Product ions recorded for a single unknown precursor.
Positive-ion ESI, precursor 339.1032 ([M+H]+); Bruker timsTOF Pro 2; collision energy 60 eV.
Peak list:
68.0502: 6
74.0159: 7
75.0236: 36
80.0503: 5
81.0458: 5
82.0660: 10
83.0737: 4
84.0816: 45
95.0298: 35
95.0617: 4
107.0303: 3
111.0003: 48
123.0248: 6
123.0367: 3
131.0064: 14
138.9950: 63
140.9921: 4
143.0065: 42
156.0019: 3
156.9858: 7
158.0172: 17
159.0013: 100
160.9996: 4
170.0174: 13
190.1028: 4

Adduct [M+H]+ -> M = 339.1032 - 1.0073 = 338.0959 Da
How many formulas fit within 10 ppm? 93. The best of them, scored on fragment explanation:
C12H17ClF2N4O3 +0.6 ppm, 99%
C13H21ClFN2O3P -0.9 ppm, 97%
C11H17F2N4O4P +1.1 ppm, 100%
C15H16ClFN4O2 +4.0 ppm, 98%
C14H16FN4O3P +4.5 ppm, 99%
Spectrum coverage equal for C15H16ClFN4O2 and C11H17F2N4O4P. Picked C15H16ClFN4O2, +4.0 ppm, RDBE 9.
With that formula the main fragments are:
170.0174 C8H6ClFN+, loss of C7H11N3O2
159.0013 C7H5ClFO+, loss of C8H12N4O
158.0172 C7H6ClFN+, loss of C8H11N3O2
143.0065 C7H5ClF+, loss of C8H12N4O2
138.9950 C7H4ClO+, loss of C8H13FN4O
131.0064 C6H5ClF+, loss of C9H12N4O2
95.0298 C6H4F+, loss of C9H13ClN4O2
84.0816 C5H10N+, loss of C10H7ClFN3O2; tetrahydropyridinium (piperidine type)
82.0660 C5H8N+, loss of C10H9ClFN3O2
Parts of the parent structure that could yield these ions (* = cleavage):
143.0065 *C(*)c1c(F)cccc1Cl
131.0064 *c1c(F)cccc1Cl
95.0298 *c1cccc(F)c1*
84.0816 *C1CCCN(*)C1
Final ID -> O=C(O)C(c1c(F)cccc1Cl)N1CCCC(n2ccnn2)C1 | C15H16ClFN4O2
